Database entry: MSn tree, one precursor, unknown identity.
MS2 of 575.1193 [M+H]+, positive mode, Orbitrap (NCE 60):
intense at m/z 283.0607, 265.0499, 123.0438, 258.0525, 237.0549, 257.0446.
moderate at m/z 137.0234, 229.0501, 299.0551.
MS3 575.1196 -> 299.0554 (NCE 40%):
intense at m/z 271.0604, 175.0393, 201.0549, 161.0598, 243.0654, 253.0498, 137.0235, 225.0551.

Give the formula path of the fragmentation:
C30H23O12+ -(C14H12O6)-> C16H11O6+
1. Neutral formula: C30H22O12
2. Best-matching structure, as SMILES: O=C1Oc2cc(O)c3c(c2C12c1c(O)cc(O)cc1OC2c1ccc(O)c(O)c1)OC(c1ccc(O)c(O)c1)C(O)C3
3. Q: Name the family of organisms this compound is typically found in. Pinaceae
